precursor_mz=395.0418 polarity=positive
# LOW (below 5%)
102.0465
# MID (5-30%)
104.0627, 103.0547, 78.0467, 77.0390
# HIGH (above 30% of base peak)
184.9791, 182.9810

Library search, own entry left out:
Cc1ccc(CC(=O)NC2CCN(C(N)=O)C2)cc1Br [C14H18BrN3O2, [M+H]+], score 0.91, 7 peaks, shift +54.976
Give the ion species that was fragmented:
[M+H]+
Deduce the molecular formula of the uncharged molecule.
C17H19BrN2O2S
Key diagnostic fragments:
77.0390 = phenyl
Tentative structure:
Cc1ccc(CNc2cccc(S(=O)(=O)NC3CC3)c2)cc1Br
Instrument:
Bruker timsTOF Pro 2
Which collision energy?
stepped 20/40/60 eV
CCS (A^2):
178.4
